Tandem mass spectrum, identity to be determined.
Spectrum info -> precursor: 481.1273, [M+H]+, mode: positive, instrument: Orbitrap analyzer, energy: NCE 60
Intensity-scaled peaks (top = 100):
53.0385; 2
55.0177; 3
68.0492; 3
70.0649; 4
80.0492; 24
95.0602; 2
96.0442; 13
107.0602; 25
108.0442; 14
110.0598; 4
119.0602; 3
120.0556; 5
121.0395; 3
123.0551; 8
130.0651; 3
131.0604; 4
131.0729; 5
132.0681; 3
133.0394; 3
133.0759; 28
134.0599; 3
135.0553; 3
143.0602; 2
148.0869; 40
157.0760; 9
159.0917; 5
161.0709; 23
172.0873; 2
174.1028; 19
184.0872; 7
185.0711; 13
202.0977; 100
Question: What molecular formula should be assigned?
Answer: C22H23ClF2N4O2S
Question: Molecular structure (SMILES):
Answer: Cc1nn(-c2ncccc2CO)cc1CN1CCC2(CC1)OCC(F)(F)c1cc(Cl)sc12
